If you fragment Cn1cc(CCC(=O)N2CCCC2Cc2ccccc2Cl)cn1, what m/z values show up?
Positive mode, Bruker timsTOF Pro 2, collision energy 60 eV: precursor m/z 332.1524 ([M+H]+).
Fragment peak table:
68.050  4 / 89.039  3 / 95.061  100 / 109.077  9 / 115.055  5 / 116.062  4 / 125.016  35 / 128.063  3 / 129.070  6 / 137.071  2 / 144.094  3 / 151.031  3
